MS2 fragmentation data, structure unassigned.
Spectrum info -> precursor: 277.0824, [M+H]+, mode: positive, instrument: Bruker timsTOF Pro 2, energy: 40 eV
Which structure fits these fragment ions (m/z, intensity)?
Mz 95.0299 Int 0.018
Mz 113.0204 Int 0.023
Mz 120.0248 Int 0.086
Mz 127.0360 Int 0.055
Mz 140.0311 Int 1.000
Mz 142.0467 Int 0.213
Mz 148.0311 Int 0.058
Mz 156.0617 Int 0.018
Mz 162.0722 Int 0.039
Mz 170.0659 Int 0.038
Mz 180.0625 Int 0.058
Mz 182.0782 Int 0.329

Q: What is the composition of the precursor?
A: C11H15F2N2O2S+
Q: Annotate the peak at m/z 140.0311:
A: C7H4F2N+
Q: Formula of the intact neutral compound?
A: C11H14F2N2O2S
Q: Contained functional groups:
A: aniline nitrogen; sulfonamide; benzene ring; pyrrolidine; aryl fluoride
Q: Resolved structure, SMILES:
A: Fc1cccc(F)c1N1CCC(NS(C)(=O)=O)C1
